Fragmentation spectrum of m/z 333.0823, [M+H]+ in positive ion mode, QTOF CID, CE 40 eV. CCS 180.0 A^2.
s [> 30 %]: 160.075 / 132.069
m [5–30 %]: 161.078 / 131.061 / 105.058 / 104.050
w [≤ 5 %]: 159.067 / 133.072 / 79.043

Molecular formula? C15H13FN4O2S
Tentative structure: Cc1cccc(F)c1S(=O)(=O)Nc1cc(-c2ccncc2)n[nH]1
Exam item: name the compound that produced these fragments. 2-fluoro-6-methyl-N-[3-(pyridin-4-yl)-1H-pyrazol-5-yl]benzene-1-sulfonamide
